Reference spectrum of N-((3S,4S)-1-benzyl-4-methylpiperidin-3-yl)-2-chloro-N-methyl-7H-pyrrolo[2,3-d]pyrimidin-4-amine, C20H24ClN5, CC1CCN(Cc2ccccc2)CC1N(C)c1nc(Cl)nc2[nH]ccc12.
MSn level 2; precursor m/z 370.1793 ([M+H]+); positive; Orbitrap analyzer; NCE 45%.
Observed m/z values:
69.0695; 2
91.0538; 100
96.0804; 3
119.0488; 38
120.0804; 4
146.0961; 2
183.0428; 2
188.1433; 63
201.1010; 4
243.1481; 8
334.2031; 3
370.1803; 12
